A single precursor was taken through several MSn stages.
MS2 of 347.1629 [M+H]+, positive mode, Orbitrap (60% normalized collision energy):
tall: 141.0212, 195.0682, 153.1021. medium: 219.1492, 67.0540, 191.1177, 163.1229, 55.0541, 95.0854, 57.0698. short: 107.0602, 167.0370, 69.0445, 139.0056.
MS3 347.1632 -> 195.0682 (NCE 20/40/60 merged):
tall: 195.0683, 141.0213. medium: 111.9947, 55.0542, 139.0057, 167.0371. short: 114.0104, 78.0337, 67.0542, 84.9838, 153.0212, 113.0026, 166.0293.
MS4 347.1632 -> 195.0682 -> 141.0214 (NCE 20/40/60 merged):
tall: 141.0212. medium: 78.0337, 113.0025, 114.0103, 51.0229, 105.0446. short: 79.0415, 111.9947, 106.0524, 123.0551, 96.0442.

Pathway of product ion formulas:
C18H24ClN4O+ -(C8H12N2O)-> C10H12ClN2+ -(C4H6)-> C6H6ClN2+
Neutral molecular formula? C18H23ClN4O. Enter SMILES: CC(C)(C)c1ccc(=O)n(C2CCN(c3ccncc3Cl)CC2)n1.
